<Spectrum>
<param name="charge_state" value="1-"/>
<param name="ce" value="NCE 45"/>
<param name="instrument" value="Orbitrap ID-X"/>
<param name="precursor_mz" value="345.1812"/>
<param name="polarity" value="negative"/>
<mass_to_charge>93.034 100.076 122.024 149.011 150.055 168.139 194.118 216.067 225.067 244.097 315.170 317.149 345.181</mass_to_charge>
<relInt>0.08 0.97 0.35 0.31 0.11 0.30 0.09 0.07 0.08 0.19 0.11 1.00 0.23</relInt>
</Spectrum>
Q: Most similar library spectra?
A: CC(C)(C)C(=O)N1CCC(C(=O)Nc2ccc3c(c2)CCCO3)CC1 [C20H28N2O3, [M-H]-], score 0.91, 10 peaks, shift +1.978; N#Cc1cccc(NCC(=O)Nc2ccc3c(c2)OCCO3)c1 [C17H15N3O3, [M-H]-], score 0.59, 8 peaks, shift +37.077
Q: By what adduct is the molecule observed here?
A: [M-H]-
Q: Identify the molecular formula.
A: C19H26N2O4
Q: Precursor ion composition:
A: C19H25N2O4-
Q: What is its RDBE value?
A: 8
Q: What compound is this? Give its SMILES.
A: CC(C)(C)C(=O)N1CCC(C(=O)Nc2ccc3c(c2)OCCO3)CC1
